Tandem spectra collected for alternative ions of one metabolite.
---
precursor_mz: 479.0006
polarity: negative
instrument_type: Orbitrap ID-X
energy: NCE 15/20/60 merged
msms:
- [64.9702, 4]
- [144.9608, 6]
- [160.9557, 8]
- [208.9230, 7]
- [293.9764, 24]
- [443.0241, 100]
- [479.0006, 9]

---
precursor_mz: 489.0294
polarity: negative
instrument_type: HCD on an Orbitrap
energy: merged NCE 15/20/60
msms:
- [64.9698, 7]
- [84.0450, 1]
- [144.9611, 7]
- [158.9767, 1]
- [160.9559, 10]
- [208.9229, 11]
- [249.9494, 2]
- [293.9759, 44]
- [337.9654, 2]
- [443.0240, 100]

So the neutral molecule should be 444.0312 from 479.0006 as [M+Cl]-, 444.0312 from 489.0294 as [M+HCOO]-.
{"formula": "C18H18Cl2N2O5S", "fragments": "from the [M+HCOO]- precursor, 443.0240 C18H17Cl2N2O5S-; 293.9759 C10H10Cl2NO3S-; 208.9229 C6H3Cl2O2S-; 144.9611 C6H3Cl2-; 64.9698 HO2S-", "smiles": "COc1ccc(NC(=O)c2cc(S(=O)(=O)N3CCOCC3)c(Cl)cc2Cl)cc1"}
